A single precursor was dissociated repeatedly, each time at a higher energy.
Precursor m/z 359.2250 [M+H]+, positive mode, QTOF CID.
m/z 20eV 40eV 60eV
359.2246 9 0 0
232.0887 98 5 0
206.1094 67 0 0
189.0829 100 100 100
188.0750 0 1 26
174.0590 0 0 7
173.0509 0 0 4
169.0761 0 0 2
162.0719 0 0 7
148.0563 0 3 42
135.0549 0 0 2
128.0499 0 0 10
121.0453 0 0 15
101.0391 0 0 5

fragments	232.0887 C12H11FN3O+, 206.1094 C11H13FN3+, 189.0829 C11H10FN2+, 188.0750 C11H9FN2+
formula	C20H27FN4O
smiles	Cn1ccnc1C(NC(=O)NC1CCCCCCC1)c1cccc(F)c1
